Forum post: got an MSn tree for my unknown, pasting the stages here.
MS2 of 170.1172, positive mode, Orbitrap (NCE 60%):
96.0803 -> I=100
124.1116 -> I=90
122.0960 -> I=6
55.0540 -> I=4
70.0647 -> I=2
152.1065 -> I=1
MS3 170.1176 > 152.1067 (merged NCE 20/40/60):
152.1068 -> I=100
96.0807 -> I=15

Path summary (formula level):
C9H16NO2+ -(H2O)-> C9H14NO+
1. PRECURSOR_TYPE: [M+H]+
2. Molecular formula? C9H15NO2
3. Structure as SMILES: C1CCC2CCCC(C(=O)O)N12
4. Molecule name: Octahydroindolizine-5-carboxylic acid
